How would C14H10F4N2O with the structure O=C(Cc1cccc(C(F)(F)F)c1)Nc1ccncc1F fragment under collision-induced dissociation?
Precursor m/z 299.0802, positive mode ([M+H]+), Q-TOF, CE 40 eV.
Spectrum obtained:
| m/z | rel. int. | ion |
|---|---|---|
| 113.051 | 100 | C5H6FN2+ |
| 114.035 | 2 |  |
| 159.042 | 11 | C8H6F3+ |
